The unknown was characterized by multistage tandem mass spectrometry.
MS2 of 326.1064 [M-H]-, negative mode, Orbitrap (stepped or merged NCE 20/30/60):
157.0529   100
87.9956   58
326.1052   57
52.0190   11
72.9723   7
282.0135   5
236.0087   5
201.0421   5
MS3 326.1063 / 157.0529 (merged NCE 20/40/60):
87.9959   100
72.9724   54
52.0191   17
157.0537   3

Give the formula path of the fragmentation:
C18H17ClN3O-, minus C11H7NO gives C7H10ClN2-
Identify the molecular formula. C18H18ClN3O
Predicted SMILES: CCCc1nn(C)c(C(=O)Nc2ccc3ccccc3c2)c1Cl
Structure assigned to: 4-chloro-1-methyl-N-(2-naphthyl)-3-propyl-1H-pyrazole-5-carboxamide
